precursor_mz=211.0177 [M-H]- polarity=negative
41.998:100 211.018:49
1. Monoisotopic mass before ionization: 212.0256
2. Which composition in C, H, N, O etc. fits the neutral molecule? C8H8N2O3S
3. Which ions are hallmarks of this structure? 41.998 = cyanate
4. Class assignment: Sulfanilides
5. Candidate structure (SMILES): O=C1CN(c2ccccc2)S(=O)(=O)N1
6. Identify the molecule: PTP1B-IN-1
7. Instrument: Orbitrap ID-X
8. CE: 30% (normalized)
